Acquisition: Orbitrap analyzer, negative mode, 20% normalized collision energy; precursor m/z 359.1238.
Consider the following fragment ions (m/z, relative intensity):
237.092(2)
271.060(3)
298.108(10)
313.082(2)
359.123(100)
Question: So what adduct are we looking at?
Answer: [M-H]-
Question: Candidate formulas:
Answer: C11H17FN8O5 (+1.3 ppm), C18H20N2O6 (-2.9 ppm), C16H19F3N2O4 (+3.8 ppm); 45 CHNOPSFCl formulas within 5 ppm
Question: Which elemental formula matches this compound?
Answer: C18H20N2O6
Question: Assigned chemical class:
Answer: Amino acids, peptides, and analogues
Question: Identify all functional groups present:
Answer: carboxylic acid; phenol; primary amine; benzene ring
Question: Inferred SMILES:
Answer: NC(Cc1ccc(O)c(-c2cc(CC(N)C(=O)O)ccc2O)c1)C(=O)O
Question: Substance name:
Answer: L,L-dityrosine
